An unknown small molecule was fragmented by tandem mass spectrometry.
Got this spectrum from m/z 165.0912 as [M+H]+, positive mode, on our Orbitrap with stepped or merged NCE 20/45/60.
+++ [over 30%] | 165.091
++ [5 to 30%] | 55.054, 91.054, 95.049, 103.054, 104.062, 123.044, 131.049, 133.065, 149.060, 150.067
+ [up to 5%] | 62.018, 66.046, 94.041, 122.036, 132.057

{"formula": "C10H12O2", "name": "hinokitiol", "smiles": "CC(C)c1cccc(O)c(=O)c1"}
